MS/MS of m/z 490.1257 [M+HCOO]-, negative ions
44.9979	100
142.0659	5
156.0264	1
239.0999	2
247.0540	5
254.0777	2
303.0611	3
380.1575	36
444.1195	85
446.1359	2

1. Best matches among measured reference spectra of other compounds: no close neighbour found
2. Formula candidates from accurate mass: C22H21F2N3O3S (+0.7 ppm), C15H25ClFN3O9 (+2.6 ppm), C23H24ClNO6 (-3.9 ppm), C19H20ClF4N5O (-3.9 ppm), C10H26Cl2FN7O7 (+4.5 ppm); 123 CHNOPSFCl formulas within 5 ppm
3. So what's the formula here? C22H21F2N3O3S
4. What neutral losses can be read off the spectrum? CH2O2 (formic acid from the adduct) to 444.1195
5. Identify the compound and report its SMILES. CC1=C(c2ccccc2)S(=O)(=O)N=C1N1CCCN(C(=O)c2cc(F)cc(F)c2)CC1
6. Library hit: (3,5-DIFLUOROPHENYL)[4-(4-METHYL-1,1-DIOXIDO-5-PHENYL-3-ISOTHIAZOLYL)-1,4-DIAZEPAN-1-YL]METHANONE
7. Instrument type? Orbitrap ID-X
8. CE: NCE 15%
